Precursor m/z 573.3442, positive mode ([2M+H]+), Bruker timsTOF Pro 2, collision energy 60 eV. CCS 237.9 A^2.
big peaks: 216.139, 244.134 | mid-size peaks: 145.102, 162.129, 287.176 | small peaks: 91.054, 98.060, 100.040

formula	C17H22N2O2
fragments	244.134 C15H18NO2+; 216.139 C14H18NO+; 162.129 C11H16N+
diagnostic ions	91.054 = benzyl/tropylium
rdbe	8
smiles	CN1CC(C(=O)N2CCC(Cc3ccccc3)C2)CC1=O
